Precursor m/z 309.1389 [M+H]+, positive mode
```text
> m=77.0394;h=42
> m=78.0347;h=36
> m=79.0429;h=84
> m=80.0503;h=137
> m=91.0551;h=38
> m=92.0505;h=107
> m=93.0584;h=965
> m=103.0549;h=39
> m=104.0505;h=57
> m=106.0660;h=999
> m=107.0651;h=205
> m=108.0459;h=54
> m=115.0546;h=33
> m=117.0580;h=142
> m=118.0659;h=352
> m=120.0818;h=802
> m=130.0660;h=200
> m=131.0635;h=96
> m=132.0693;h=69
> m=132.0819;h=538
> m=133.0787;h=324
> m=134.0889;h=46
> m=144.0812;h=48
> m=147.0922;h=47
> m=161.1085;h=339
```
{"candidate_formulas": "C14H20N4O2S (+3.0 ppm), C13H24O6S (+7.3 ppm), C17H22FO2P (-8.2 ppm); 34 CHNOPSFCl formulas within 10 ppm", "formula": "C14H20N4O2S", "fragments": "120.0818 C8H10N+, 106.0660 C7H8N+, 93.0584 C6H7N+", "rdbe": "7", "groups": "nitrile; sulfonamide; pyridine; pyrrolidine", "name": "3-[methyl({3-[(pyridin-4-yl)methyl]pyrrolidin-1-yl}sulfonyl)amino]propanenitrile", "smiles": "c1cnccc1CC1CCN(S(=O)(=O)N(C)CCC#N)C1", "instrument": "Bruker timsTOF Pro 2", "collision_energy": "60 eV", "ccs": "162.2"}
